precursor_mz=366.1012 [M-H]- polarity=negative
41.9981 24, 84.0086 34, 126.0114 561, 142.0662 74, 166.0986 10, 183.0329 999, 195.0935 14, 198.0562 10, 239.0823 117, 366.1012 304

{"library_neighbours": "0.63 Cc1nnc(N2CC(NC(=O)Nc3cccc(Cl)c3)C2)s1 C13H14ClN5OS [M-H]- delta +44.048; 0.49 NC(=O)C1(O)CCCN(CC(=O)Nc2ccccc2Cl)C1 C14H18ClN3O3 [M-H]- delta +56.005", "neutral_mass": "367.1088", "formula": "C20H18ClN3O2", "rdbe": "13", "smiles": "O=C(CCc1ccc2ccccc2n1)NCC(=O)Nc1ccc(Cl)cc1", "instrument": "Orbitrap ID-X", "collision_energy": "stepped or merged NCE 20/30/60"}
